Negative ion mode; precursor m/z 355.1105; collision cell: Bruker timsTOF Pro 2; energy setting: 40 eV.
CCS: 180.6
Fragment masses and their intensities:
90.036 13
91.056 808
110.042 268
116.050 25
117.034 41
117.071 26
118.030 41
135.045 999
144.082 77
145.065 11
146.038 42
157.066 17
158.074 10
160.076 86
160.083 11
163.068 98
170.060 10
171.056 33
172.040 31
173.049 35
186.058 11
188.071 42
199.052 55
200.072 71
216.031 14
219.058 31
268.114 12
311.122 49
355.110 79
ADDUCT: [M-H]-
FORMULA: C19H17FN2O4
SMILES: O=C(Cc1cccc(C(=O)O)c1)NC1CCN(c2ccccc2F)C1=O
NAME: 3-({[1-(2-fluorophenyl)-2-oxopyrrolidin-3-yl]carbamoyl}methyl)benzoic acid
